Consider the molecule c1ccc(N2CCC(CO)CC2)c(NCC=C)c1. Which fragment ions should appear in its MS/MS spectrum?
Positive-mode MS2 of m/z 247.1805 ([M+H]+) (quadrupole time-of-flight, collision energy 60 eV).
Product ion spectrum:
Big peaks, > 30 %: [119.0610 [C7H7N2+] 130.0657 [C9H8N+]]
Mid-size peaks, 5–30 %: [108.0686 [C6H8N2+] 94.0657 [C6H8N+] 107.0611 [C6H7N2+] 92.0501 [C6H6N+] 80.0503 [C5H6N+] 77.0395 [C6H5+] 132.0687 [C8H8N2+] 121.0767 [C7H9N2+] 145.0765 [C9H9N2+] 103.0548 [C8H7+] 133.0759 [C8H9N2+] 159.0926 [C10H11N2+] 93.0575 [C6H7N+] 81.0580 [C5H7N+] 143.0735 [C10H9N+]]
Small peaks, ≤ 5 %: [79.0548 [C6H7+] 106.0655 [C7H8N+] 147.0922 [C9H11N2+]]
CCS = 155.3
